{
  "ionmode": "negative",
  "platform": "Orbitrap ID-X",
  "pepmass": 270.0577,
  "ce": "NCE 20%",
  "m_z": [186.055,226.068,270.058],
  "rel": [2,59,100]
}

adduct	[M-H]-
neutral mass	271.0656
formula	C12H11F2NO4
rdbe	7
smiles	O=C(O)c1cc(NC(=O)C2CC(F)(F)C2)ccc1O
name	5-(3,3-difluorocyclobutaneamido)-2-hydroxybenzoic acid
